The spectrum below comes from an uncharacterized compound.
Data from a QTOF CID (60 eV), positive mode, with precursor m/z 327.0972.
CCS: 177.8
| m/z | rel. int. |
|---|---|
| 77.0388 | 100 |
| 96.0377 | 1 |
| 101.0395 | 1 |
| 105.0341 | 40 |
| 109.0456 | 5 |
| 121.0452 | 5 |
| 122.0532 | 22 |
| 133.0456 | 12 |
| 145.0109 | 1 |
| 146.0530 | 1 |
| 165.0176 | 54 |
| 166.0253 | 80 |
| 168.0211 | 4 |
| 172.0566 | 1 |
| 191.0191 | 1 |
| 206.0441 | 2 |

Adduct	[M+H]+
Formula	C18H15FN2OS
Smiles	Cc1sc(CNC(=O)c2ccccc2)nc1-c1ccc(F)cc1
